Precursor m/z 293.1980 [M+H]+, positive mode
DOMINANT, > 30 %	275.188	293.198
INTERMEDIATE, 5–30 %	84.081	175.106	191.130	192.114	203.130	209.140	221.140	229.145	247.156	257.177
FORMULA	C15H24N4O2
NEUTRAL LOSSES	H2O (water) to 275.188
SMILES	Cc1cnc(N2CCCC2CO)nc1N1CCCC1CO
INSTRUMENT	Bruker timsTOF Pro 2
COLLISION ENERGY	40 eV
CCS	168.8
